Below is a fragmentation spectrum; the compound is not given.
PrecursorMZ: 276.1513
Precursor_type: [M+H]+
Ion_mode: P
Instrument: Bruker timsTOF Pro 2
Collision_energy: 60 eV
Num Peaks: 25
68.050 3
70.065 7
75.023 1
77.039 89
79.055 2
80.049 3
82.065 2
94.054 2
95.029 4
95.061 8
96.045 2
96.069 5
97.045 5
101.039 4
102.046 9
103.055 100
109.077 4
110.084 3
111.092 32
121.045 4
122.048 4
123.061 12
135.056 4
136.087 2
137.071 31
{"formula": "C15H18FN3O", "name": "N-[1-(2-fluorophenyl)ethyl]-1,3,5-trimethyl-1H-pyrazole-4-carboxamide", "smiles": "Cc1nn(C)c(C)c1C(=O)NC(C)c1ccccc1F"}
